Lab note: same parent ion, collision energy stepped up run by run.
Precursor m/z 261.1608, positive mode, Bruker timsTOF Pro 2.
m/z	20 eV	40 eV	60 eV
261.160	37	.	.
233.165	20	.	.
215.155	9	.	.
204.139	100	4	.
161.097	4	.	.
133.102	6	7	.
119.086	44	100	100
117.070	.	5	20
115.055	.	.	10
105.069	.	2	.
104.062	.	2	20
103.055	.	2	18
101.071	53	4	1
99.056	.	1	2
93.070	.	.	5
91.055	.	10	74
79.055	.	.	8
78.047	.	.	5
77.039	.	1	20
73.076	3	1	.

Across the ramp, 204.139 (C13H18NO+) is the base peak at the low end and 119.086 (C9H11+) at the high end.
{"adduct": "[M+H]+", "fragments": "233.165 C14H21N2O+; 204.139 C13H18NO+; 119.086 C9H11+; 117.070 C9H9+; 115.055 C9H7+; 104.062 C8H8+; 103.055 C8H7+; 101.071 C4H9N2O+", "formula": "C15H20N2O2", "smiles": "C1C(=O)NCCN1C(=O)CCc1ccc(C)cc1C"}
